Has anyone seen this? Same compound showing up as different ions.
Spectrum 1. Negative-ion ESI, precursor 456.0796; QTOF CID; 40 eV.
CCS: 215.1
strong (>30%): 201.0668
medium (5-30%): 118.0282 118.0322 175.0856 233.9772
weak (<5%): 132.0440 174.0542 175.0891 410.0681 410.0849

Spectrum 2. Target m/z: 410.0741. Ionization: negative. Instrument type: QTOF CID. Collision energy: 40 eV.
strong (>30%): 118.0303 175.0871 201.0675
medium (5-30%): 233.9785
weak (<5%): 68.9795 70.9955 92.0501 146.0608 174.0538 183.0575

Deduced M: 411.0814 from 456.0796 as [M+HCOO]-; 411.0814 from 410.0741 as [M-H]-.
1. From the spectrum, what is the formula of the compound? C21H18ClN3O2S
2. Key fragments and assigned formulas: from the [M+HCOO]- precursor, 233.9772 C11H5ClNOS-; 201.0668 C11H9N2O2-; 118.0282 C7H4NO-
3. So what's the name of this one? 3-{2-[2-(2-chlorophenyl)-1,3-thiazol-4-yl]acetamido}-N-cyclopropylbenzamide
4. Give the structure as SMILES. O=C(Cc1csc(-c2ccccc2Cl)n1)Nc1cccc(C(=O)NC2CC2)c1
